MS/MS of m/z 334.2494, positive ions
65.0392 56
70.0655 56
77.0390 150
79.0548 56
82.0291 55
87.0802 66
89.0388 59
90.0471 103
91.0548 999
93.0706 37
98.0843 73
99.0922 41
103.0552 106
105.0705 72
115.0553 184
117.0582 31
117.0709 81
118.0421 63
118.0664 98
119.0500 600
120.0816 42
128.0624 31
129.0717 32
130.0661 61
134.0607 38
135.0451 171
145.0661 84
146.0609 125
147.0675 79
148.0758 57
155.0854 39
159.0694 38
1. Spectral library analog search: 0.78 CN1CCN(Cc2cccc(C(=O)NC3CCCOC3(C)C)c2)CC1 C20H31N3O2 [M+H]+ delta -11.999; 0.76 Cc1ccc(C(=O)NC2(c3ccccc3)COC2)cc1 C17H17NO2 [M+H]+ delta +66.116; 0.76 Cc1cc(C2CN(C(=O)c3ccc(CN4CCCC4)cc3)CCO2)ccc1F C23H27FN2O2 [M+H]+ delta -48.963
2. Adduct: [M+H]+
3. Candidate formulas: C19H31N3O2 (+1.5 ppm), C17H36NO3P (-3.5 ppm), C16H35N3O2S (-8.6 ppm), C17H30F3N3 (+8.8 ppm), C15H27N9 (+9.5 ppm); 11 CHNOPSFCl formulas within 10 ppm
4. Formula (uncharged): C19H31N3O2
5. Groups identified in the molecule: amide; alcohol; tertiary amine; benzene ring; piperazine
6. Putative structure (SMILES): c1cc(CN2CCN(C)CC2)cc(C(=O)NCC(C)(O)C(C)C)c1
7. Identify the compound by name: N-(2-hydroxy-2,3-dimethylbutyl)-3-[(4-methylpiperazin-1-yl)methyl]benzamide
8. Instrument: Bruker timsTOF Pro 2
9. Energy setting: 60 eV
10. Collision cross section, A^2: 193.8
